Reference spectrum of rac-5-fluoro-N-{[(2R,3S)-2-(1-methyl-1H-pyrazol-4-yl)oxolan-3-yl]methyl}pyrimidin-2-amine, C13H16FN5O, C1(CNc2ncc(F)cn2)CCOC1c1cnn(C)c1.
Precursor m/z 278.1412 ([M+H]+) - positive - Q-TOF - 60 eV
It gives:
77.0135 6 C4HN2+
77.0386 6
79.0293 6 C4H3N2+
80.0498 17 C5H6N+
93.0579 15
94.0655 34
95.0608 32 C5H7N2+
97.0200 52 C4H2FN2+
99.0358 57 C4H4FN2+
106.0656 7 C7H8N+
107.0608 22 C6H7N2+
108.0813 7
119.0606 10 C7H7N2+
120.0685 6
121.0764 61 C7H9N2+
122.0838 31
123.0916 14 C7H11N2+
126.0467 100 C5H5FN3+
135.0917 9 C8H11N2+
153.1025 7 C8H13N2O+
